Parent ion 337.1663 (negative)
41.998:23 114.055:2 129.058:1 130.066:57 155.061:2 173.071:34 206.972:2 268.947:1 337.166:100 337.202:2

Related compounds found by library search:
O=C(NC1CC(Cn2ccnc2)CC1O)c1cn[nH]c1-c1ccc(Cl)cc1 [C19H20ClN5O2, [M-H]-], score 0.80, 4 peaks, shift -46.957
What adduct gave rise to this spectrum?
[M-H]-
Composition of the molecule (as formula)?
C19H22N4O2
Which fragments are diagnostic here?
41.998 = cyanate
Report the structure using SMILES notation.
Cc1ccc2[nH]c(C(=O)NC3CCCc4c3cnn4CCO)cc2c1
Which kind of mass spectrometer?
Orbitrap ID-X
Collision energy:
stepped or merged NCE 20/30/45/60
